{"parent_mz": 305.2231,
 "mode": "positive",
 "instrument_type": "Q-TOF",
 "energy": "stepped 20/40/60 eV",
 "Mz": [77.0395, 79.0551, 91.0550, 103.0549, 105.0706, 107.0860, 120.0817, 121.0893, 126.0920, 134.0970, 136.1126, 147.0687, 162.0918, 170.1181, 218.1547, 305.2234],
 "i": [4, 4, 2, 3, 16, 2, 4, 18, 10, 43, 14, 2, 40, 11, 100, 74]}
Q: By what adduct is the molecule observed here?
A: [M+H]+
Q: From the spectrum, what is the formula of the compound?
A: C18H28N2O2
Q: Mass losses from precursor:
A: C4H9NO (morpholine) to 218.1547
Q: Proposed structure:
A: Cc1cc(C)cc(N(C)C(=O)CCCCN2CCOCC2)c1
